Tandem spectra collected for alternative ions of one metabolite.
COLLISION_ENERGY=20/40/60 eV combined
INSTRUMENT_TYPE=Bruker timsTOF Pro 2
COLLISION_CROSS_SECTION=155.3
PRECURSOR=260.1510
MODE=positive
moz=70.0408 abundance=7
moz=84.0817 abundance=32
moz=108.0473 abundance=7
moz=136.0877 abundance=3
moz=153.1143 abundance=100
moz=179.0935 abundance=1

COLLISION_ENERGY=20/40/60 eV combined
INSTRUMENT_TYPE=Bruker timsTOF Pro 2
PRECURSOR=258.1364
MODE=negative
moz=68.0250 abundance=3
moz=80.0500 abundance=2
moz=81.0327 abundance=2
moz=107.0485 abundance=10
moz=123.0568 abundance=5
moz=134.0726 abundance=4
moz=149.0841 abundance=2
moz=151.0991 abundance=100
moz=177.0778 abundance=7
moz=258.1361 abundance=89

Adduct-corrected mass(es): 259.1437 from 260.1510 as [M+H]+, 259.1437 from 258.1364 as [M-H]-.
{"formula": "C13H17N5O", "fragments": "from the [M-H]- precursor, 177.0778 C8H9N4O-; 151.0991 C7H11N4-; 134.0726 C7H8N3-; 123.0568 C6H7N2O-", "smiles": "Cc1cc[nH]c1C(=O)N1CCCCC1c1nc[nH]n1"}
